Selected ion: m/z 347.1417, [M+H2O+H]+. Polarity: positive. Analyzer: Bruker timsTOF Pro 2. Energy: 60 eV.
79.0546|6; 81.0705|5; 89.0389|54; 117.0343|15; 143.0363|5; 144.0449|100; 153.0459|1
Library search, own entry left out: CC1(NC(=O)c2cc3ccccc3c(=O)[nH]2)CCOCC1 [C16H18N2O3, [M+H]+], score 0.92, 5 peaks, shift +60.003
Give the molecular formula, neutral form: C18H17FN2O3
Report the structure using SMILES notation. O=C1NCCN(C(=O)c2cccc(CO)c2)C1c1ccccc1F
